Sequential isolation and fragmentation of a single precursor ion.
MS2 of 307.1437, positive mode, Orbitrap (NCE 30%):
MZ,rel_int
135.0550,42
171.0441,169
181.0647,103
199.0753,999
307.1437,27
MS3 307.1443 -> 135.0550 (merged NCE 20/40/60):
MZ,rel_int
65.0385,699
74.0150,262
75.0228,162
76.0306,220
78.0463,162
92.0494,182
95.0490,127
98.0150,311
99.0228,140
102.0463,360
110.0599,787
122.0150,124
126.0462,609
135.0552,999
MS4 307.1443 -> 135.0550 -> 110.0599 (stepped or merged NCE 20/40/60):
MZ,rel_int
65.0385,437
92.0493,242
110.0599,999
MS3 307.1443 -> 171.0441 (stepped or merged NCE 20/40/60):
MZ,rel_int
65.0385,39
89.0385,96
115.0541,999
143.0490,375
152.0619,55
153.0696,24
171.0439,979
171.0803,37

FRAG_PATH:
C19H19N2O2+ -(C12H12O)-> C7H7N2O+
C19H19N2O2+ -(C8H12N2)-> C11H7O2+
1. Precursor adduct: [M+H]+
2. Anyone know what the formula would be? C19H18N2O2
3. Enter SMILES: CCOc1ccc2ccccc2c1C(=O)Nc1cc(C)ccn1
